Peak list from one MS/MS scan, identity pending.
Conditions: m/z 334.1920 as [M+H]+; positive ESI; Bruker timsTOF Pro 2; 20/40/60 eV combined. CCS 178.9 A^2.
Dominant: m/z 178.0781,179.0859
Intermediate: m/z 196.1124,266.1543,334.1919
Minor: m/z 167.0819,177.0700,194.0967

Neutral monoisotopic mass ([M+H]+): 334.1920 - 1.0073 = 333.1847 Da
Note: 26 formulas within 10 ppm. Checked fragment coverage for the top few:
C21H23N3O +1.8 ppm, 99%
C9H26F2N7O2P -1.9 ppm, 98%
C11H21F2N9O +3.0 ppm, 79%
C14H20FN9 +6.5 ppm, 83%
Tie-break: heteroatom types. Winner C21H23N3O (+1.8 ppm, RDBE 12); runner-up C9H26F2N7O2P needs more element kinds.
Fragment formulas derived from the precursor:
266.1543 C18H20NO+, loss of C3H4N2
196.1124 C14H14N+, loss of C7H10N2O
179.0859 C14H11+, loss of C7H13N3O
178.0781 C14H10+, loss of C7H14N3O
Observed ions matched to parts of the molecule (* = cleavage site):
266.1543 *Cc1ccc(-c2ccccc2CNC(=O)C(C)C)cc1
196.1124 *Cc1ccc(-c2ccccc2CN*)cc1
179.0859 *Cc1ccc(-c2ccccc2C*)cc1
178.0781 *Cc1ccc(-c2ccccc2C*)cc1
Compound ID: N-({4'-[(1H-imidazol-1-yl)methyl]-[1,1'-biphenyl]-2-yl}methyl)-2-methylpropanamide; molecular formula C21H23N3O; SMILES CC(C)C(=O)NCc1ccccc1-c1ccc(Cn2ccnc2)cc1
A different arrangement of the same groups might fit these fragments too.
